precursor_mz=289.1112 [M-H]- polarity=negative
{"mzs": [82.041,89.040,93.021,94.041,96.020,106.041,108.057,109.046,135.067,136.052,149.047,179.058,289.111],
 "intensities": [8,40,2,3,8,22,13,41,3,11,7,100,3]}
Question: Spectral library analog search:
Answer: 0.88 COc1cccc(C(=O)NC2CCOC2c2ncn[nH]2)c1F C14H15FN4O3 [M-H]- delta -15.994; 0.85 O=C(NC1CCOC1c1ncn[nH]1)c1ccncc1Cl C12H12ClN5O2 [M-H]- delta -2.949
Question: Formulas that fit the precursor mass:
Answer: C8H21Cl2FN6 (-1.4 ppm), C14H15FN4O2 (+2.0 ppm), C14H18N4OS (-5.7 ppm), C6H20ClFN8S (-6.7 ppm), C10H21ClF2N2O3 (-8.3 ppm); 30 CHNOPSFCl formulas within 10 ppm
Question: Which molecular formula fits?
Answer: C14H15FN4O2
Question: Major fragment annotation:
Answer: 179.058 C7H7N4O2-, 109.046 C7H6F-, 108.057 C5H6N3-, 106.041 C5H4N3-, 89.040 C7H5-
Question: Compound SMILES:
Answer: Cc1cccc(C(=O)NC2CCOC2c2ncn[nH]2)c1F
Question: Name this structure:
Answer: 2-fluoro-3-methyl-N-[(2R,3S)-2-(1H-1,2,4-triazol-5-yl)oxolan-3-yl]benzamide
Question: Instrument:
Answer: Bruker timsTOF Pro 2
Question: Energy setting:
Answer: 40 eV
Question: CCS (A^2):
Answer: 171.1
